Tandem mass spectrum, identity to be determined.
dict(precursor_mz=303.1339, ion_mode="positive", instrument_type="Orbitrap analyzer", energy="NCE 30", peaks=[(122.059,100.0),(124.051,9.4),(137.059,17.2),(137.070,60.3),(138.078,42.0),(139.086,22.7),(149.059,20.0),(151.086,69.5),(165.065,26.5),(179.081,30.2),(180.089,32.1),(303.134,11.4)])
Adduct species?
[M+H]+
Anyone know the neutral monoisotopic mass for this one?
302.1267
Precursor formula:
C16H19N2O4+
Interpreted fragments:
180.089 C9H12N2O2+, 151.086 C8H11N2O+, 138.078 C7H10N2O+, 137.070 C7H9N2O+, 122.059 C7H8NO+
Which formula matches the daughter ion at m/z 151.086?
C8H11N2O+
Identify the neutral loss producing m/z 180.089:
C7H7O2
What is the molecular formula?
C16H18N2O4
What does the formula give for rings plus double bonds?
9
Which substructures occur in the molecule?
amide; methoxy; benzene ring; furan
SMILES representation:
O=C(COc1ccc(OC)cc1)NN=C(C)c1ccc(C)o1
Compound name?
2-(4-methoxyphenoxy)-N'-[1-(5-methyl-2-furyl)ethylidene]acetohydrazide
